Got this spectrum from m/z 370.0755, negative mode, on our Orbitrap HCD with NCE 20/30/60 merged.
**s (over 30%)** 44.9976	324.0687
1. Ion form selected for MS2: [M+HCOO]-
2. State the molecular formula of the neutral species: C18H15NO3S
3. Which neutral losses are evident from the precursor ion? CH2O2 (formic acid from the adduct) to 324.0687
4. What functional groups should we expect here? amide; ketone; benzene ring; furan; thiophene
5. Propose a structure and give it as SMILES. Cc1ccccc1C(=O)NCc1ccc(C(=O)c2ccco2)s1
